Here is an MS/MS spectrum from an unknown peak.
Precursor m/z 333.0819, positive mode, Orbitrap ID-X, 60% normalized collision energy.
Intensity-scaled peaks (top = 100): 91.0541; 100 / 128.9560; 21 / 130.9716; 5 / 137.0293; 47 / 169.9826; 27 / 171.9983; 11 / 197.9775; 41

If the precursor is [M+H]+, then M = 333.0819 - 1.0073 = 332.0746 Da.
41 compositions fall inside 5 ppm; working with C17H17ClN2OS (-1.2 ppm; RDBE 10).
Fragment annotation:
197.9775 C8H5ClNOS+, loss of C9H13N
171.9983 C7H7ClNS+, loss of C10H11NO
169.9826 C7H5ClNS+, loss of C10H13NO
137.0293 C7H7NS+, loss of C10H11ClNO
91.0541 C7H7+, loss of C10H11ClN2OS; benzyl/tropylium
Give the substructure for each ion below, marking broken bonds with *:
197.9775 *C(=O)c1cc2sc(Cl)cc2n1C
171.9983 *c1cc2sc(Cl)cc2n1C
169.9826 *c1cc2sc(Cl)cc2n1C
137.0293 *c1cc2c(cc(*)n2C)s1
The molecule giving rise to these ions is CC(CNC(=O)c1cc2sc(Cl)cc2n1C)c1ccccc1 (C17H17ClN2OS).
The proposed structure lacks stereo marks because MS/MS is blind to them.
